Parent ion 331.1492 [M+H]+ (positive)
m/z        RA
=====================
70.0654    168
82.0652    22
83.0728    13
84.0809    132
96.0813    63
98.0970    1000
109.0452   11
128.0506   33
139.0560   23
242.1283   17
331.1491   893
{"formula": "C15H23FN2O3S", "fragments": "98.0970 C6H12N+; 96.0813 C6H10N+; 84.0809 C5H10N+; 70.0654 C4H8N+", "smiles": "COc1ccc(S(=O)(=O)N(C)C2CCCN(C)C2)c(C)c1F", "instrument": "Bruker timsTOF Pro 2", "collision_energy": "stepped 20/40/60 eV", "ccs": "179.9"}
